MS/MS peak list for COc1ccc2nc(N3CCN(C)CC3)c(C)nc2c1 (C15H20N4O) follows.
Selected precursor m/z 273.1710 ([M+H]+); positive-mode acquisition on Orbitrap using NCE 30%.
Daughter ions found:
84.0804	0.06 "C5H10N+"
216.1129	1.00 "C12H14N3O+"
273.1711	0.12 "C15H21N4O+"
